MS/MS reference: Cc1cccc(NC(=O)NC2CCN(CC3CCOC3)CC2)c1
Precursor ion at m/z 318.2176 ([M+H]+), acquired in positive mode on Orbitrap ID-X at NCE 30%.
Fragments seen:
70.0651 , 2 = C4H8N+
98.0964 , 100 = C6H12N+
108.0807 , 3 = C7H10N+
168.1384 , 20 = C10H18NO+
185.1650 , 51 = C10H21N2O+
211.1444 , 36 = C11H19N2O2+
217.1339 , 6 = C13H17N2O+
318.2178 , 30 = C18H28N3O2+
